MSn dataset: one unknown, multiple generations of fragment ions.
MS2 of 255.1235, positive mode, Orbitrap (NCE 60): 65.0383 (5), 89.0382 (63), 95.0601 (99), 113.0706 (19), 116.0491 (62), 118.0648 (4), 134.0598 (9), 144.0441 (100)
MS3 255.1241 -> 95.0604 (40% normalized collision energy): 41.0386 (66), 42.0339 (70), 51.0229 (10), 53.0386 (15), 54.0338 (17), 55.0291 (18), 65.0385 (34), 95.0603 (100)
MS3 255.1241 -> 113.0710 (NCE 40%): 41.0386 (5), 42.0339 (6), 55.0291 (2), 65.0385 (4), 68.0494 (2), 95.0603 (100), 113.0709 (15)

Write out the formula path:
C14H15N4O+ -(C9H8N2O)-> C5H7N2+
1. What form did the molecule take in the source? [M+H]+
2. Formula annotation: C14H14N4O
3. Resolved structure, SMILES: Cc1cc(CNC(=O)c2cc3ccccc3[nH]2)n[nH]1
